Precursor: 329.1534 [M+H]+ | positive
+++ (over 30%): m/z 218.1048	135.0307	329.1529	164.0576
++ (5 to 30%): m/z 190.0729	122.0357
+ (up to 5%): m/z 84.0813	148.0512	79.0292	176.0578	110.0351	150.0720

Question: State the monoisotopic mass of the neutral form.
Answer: 328.1448
Question: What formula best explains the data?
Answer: C16H17FN6O
Question: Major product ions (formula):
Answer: 218.1048 C10H12N5O+; 190.0729 C8H8N5O+; 164.0576 C6H6N5O+; 135.0307 C5H3N4O+; 84.0813 C5H10N+
Question: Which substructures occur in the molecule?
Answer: aniline nitrogen; benzene ring; piperidine; pyrazole; pyrimidine; aryl fluoride
Question: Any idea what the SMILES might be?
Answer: O=c1nc(N2CCC(Nc3ccc(F)cc3)CC2)[nH]c2[nH]ncc12
Question: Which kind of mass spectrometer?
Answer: Bruker timsTOF Pro 2
Question: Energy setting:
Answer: 20/40/60 eV combined
